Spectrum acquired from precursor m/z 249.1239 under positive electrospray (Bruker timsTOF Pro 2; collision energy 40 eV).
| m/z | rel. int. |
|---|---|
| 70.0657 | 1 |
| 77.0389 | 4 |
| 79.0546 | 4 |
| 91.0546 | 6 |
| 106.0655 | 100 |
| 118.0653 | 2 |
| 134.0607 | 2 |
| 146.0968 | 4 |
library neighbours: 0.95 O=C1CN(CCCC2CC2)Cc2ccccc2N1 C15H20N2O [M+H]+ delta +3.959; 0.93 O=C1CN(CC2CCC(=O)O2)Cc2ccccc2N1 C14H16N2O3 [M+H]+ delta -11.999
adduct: [M+H]+
neutral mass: 248.1161
formula: C13H16N2O3
fragments: 146.0968 C10H12N+, 106.0655 C7H8N+, 91.0546 C7H7+, 79.0546 C6H7+, 77.0389 C6H5+
rdbe: 7
smiles: CCC(C(=O)O)N1CC(=O)Nc2ccccc2C1
